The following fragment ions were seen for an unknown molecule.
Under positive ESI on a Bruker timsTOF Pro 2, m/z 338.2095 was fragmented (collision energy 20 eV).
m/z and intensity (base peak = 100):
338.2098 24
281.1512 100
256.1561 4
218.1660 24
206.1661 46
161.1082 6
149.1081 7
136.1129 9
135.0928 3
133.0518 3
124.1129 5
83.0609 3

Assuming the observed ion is [M+H]+, M is 338.2095 - 1.0073 = 337.2022 Da.
Only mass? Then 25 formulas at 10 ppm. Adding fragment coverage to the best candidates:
C18H23N7 +2.2 ppm, 100%
C10H24F5N7 +2.6 ppm, 69%
C17H27N3O4 +6.1 ppm, 100%
C11H28N7O3P +9.2 ppm, 91%
Fragment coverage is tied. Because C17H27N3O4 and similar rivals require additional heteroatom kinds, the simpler C18H23N7 is chosen (+2.2 ppm; RDBE 11).
Fragment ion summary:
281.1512 C15H17N6+, loss of C3H7N
256.1561 C14H18N5+, loss of C4H6N2
218.1660 C13H20N3+, loss of C5H4N4
206.1661 C12H20N3+, loss of C6H4N4
161.1082 C10H13N2+, loss of C8H11N5
149.1081 C9H13N2+, loss of C9H11N5
136.1129 C9H14N+, loss of C9H10N6
135.0928 C8H11N2+, loss of C10H13N5
124.1129 C8H14N+, loss of C10H10N6
Substructures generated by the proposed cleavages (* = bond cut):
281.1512 *CCCC(CNc1cnc(C#N)cn1)C(*)c1ccnn1C
256.1561 *C1C(CNc2cnc(C#N)cn2)CCCN1C1CC1
218.1660 *CC1CCCN(C2CC2)C1c1ccnn1C
206.1661 *C1CCCN(C2CC2)C1c1ccnn1C
Final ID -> Cn1nccc1C1C(CNc2cnc(C#N)cn2)CCCN1C1CC1 | C18H23N7
